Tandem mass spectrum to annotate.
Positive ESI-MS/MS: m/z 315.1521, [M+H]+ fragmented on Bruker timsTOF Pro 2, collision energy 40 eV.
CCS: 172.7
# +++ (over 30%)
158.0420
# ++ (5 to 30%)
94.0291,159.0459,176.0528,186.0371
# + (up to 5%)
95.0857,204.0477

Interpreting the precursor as [M+H]+ gives M = 315.1521 - 1.0073, i.e. 314.1448 Da.
How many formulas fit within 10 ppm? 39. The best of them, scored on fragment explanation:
C10H18N8O4 -0.9 ppm, 95%
C12H21F3N2O4 -1.6 ppm, 95%
C15H20F2N2O3 +2.0 ppm, 100%
C18H19FN2O2 +5.6 ppm, 95%
Consensus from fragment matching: C15H20F2N2O3 (+2.0 ppm error, RDBE 6).
Which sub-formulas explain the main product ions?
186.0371 C8H6F2NO2+, loss of C7H15NO
158.0420 C7H6F2NO+, loss of C8H15NO2
94.0291 C5H4NO+, loss of C10H17F2NO2
Match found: C15H20F2N2O3 / CC1CC(NC(=O)c2cccc(OCC(F)F)n2)CC(C)O1
